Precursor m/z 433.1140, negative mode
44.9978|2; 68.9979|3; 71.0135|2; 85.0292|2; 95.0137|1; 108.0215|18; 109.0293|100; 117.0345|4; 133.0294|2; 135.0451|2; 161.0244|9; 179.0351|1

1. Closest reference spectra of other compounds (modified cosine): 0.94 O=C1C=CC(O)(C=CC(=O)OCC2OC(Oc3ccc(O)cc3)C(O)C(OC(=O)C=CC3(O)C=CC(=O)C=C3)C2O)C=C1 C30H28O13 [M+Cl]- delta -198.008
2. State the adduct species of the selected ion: [M-H]-
3. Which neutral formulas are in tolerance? C21H22O10 (0.0 ppm), C15H26ClF6O3P (+0.1 ppm), C13H24ClFN4O9 (-0.7 ppm), C15H23FN6O4S2 (+1.5 ppm); 134 CHNOPSFCl formulas within 5 ppm
4. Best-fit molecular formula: C21H22O10
5. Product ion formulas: 161.0244 C9H5O3-, 117.0345 C8H5O-, 109.0293 C6H5O2-, 108.0215 C6H4O2-
6. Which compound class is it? Lipids and lipid-like molecules > Saccharolipids
7. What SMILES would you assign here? O=C1C=CC(O)(C=CC(=O)OCC2OC(Oc3ccc(O)cc3)C(O)C(O)C2O)C=C1
8. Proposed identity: Robustaside D
9. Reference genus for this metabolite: Grevillea
10. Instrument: Orbitrap ID-X
11. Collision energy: NCE 60%
